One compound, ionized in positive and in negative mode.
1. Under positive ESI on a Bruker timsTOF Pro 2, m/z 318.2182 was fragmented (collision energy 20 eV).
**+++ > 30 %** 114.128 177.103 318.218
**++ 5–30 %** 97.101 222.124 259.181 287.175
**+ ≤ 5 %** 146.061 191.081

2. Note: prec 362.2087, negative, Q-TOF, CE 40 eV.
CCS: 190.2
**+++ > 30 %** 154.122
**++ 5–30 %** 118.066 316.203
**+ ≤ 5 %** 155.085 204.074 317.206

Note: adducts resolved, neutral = 317.2109 from 318.2182 as [M+H]+, 317.2105 from 362.2087 as [M+HCOO]-.
{"formula": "C18H27N3O2", "fragments": "from the [M+HCOO]- precursor, 316.203 C18H26N3O2-; 204.074 C10H10N3O2-; 154.122 C9H16NO-; 118.066 C8H8N-", "smiles": "CNC(=O)Cc1ccc(NCC(=O)NC2CCCCC2C)cc1"}
